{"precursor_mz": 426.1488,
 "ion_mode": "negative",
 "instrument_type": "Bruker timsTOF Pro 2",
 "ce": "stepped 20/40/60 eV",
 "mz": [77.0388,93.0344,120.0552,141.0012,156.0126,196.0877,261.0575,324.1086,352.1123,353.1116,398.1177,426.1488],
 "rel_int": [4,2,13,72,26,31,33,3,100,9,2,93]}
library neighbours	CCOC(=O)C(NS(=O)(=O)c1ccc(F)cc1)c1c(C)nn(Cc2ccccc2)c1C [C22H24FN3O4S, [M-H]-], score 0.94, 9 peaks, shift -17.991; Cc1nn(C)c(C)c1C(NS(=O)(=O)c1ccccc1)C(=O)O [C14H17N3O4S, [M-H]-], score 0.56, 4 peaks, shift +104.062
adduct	[M-H]-
formula	C22H25N3O4S
name	ethyl 2-benzenesulfonamido-2-(1-benzyl-3,5-dimethyl-1H-pyrazol-4-yl)acetate
smiles	CCOC(=O)C(NS(=O)(=O)c1ccccc1)c1c(C)nn(Cc2ccccc2)c1C
